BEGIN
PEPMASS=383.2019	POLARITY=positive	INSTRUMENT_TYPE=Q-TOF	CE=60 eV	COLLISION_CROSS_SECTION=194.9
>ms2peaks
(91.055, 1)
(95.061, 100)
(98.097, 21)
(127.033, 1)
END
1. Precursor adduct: [M+H]+
2. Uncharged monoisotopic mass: 382.1940
3. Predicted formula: C20H26N6S
4. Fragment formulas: 98.097 C6H12N+; 95.061 C5H7N2+
5. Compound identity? 1-[(4-benzyl-5-{[(1-methyl-1H-imidazol-2-yl)methyl]sulfanyl}-4H-1,2,4-triazol-3-yl)methyl]piperidine
6. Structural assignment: c1cccc(Cn2c(CN3CCCCC3)nnc2SCc2nccn2C)c1
